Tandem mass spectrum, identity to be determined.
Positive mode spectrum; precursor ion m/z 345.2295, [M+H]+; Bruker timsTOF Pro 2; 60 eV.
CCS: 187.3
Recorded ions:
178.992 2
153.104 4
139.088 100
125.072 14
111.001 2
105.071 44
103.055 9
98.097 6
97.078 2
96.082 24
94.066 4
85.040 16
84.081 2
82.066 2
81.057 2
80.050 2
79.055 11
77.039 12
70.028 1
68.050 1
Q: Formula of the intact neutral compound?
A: C19H28N4O2
Q: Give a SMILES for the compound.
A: CC(c1ccccc1)N(C)C(=O)CN1CCC(N2CCNC2=O)CC1
